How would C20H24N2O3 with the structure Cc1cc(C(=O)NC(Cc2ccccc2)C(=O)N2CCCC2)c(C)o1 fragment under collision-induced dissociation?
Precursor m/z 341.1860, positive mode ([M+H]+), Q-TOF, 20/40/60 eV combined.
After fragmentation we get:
- dominant [>30%]: 123.0446 [C7H7O2+], 242.1178 [C15H16NO2+]
- intermediate [5-30%]: 72.0817 [C4H10N+], 270.1125 [C16H16NO3+]
- minor [<5%]: 81.0339 [C5H5O+]
